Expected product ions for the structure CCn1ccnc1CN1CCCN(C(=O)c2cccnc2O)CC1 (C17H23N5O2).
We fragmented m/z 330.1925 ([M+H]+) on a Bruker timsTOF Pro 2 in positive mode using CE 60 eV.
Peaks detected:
strong (>30%): 191.082 [C10H11N2O2+] 122.024 [C6H4NO2+] 109.076 [C6H9N2+] 81.045 [C4H5N2+]
medium (5-30%): 121.040 [C6H5N2O+] 113.108 [C6H13N2+] 94.029 [C5H4NO+] 70.065 [C4H8N+]
Collision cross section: 172.2
